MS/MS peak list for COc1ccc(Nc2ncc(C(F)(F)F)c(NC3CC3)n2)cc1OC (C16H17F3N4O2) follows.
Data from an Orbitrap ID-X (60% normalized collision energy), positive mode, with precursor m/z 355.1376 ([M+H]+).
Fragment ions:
dominant, above 30% of base peak | 299.095 [C15H12FN4O2+], 285.080 [C14H10FN4O2+], 271.100, 179.073 [C8H8FN4+], 178.065
intermediate, 5-30% | 339.108 [C15H14F3N4O2+], 257.084, 253.089, 216.058, 152.071 [C8H10NO2+], 137.032, 117.026
